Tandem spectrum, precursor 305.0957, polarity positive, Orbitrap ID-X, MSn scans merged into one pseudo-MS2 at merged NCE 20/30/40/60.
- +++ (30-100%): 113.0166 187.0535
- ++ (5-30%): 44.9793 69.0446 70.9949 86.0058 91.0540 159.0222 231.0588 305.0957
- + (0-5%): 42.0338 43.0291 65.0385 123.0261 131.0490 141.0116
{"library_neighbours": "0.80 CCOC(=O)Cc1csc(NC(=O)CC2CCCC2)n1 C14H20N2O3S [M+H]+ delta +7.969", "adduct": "[M+H]+", "formula": "C15H16N2O3S", "fragments": "187.0535 C7H11N2O2S+; 113.0166 C4H5N2S+; 91.0540 C7H7+", "diagnostic_ions": "91.0540 = benzyl/tropylium", "rdbe": "9", "smiles": "CCOC(=O)Cc1csc(NC(=O)Cc2ccccc2)n1"}
